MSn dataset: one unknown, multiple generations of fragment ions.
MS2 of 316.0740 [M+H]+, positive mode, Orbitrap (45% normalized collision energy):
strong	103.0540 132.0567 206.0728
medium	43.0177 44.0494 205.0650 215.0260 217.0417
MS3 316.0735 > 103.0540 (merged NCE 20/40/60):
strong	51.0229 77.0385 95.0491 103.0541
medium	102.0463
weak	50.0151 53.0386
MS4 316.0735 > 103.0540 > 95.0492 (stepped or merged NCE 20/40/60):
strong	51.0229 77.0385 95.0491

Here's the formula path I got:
C17H15ClNO3+ -(C9H8ClNO3)-> C8H7+
What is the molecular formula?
C17H14ClNO3
Candidate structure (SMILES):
CN1CC(O)=C(c2ccccc2Oc2ccc(Cl)cc2)C1=O
